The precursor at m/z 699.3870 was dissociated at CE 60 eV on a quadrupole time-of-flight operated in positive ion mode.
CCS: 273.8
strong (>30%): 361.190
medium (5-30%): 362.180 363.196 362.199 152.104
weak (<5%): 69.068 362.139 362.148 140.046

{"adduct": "[2M+Na]+", "formula": "C21H26N2O2", "smiles": "Cc1cc(C)cc(NC(=O)CC2CN(Cc3ccccc3)CCO2)c1", "name": "2-(4-benzylmorpholin-2-yl)-N-(3,5-dimethylphenyl)acetamide"}
